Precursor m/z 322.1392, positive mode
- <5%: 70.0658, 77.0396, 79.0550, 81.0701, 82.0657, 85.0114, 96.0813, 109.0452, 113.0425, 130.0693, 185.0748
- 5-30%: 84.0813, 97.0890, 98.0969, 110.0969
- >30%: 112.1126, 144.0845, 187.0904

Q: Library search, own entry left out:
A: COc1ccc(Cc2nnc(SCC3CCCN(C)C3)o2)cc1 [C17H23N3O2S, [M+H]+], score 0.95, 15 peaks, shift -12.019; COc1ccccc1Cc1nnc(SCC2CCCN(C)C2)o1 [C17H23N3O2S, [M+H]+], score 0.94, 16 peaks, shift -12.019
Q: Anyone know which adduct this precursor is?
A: [M+H]+
Q: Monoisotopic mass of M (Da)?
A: 321.1311
Q: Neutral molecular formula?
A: C16H20FN3OS
Q: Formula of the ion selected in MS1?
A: C16H21FN3OS+
Q: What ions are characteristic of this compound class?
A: 84.0813 = tetrahydropyridinium (piperidine type)
Q: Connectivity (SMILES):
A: CN1CCCC(CSc2nnc(Cc3ccccc3F)o2)C1
Q: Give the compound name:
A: 3-[({5-[(2-fluorophenyl)methyl]-1,3,4-oxadiazol-2-yl}sulfanyl)methyl]-1-methylpiperidine
Q: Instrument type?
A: Bruker timsTOF Pro 2
Q: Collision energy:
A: 40 eV
Q: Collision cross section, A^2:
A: 177.1
